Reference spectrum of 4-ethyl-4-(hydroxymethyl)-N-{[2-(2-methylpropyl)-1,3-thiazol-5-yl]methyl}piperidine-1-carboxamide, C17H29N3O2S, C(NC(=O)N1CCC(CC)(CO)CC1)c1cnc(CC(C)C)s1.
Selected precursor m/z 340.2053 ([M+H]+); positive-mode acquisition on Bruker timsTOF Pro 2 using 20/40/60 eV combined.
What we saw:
Intense (30-100%):
340.2056 197.0755
Moderate (5-30%):
170.1187 154.0205 144.1394 142.0695 112.0223
Faint (0-5%):
154.0697
